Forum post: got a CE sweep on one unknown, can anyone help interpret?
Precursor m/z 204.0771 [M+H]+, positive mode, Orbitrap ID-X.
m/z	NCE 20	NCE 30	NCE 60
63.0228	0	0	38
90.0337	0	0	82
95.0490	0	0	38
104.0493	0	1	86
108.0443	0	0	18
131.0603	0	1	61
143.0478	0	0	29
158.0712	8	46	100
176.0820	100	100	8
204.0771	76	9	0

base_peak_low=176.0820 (C9H10N3O+); base_peak_high=158.0712 (C9H8N3+)
{"fragments": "176.0820 C9H10N3O+, 158.0712 C9H8N3+, 143.0478 C8H5N3+, 108.0443 C6H6NO+, 90.0337 C6H4N+, 63.0228 C5H3+", "formula": "C10H9N3O2", "smiles": "Cn1cc(-c2ccc(C(=O)O)nc2)cn1"}
